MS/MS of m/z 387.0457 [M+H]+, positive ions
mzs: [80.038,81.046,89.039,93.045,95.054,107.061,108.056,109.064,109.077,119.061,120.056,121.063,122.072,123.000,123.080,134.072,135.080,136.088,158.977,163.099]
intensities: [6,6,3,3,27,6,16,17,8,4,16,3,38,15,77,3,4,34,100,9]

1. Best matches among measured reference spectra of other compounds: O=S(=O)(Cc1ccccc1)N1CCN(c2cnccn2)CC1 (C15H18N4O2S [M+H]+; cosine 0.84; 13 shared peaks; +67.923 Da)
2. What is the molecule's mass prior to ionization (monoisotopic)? 386.0371
3. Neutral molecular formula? C15H16Cl2N4O2S
4. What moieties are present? sulfonamide, benzene ring, piperazine, aryl chloride
5. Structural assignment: O=S(=O)(Cc1c(Cl)cccc1Cl)N1CCN(c2cnccn2)CC1
6. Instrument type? Bruker timsTOF Pro 2
7. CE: 60 eV
8. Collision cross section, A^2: 179.3
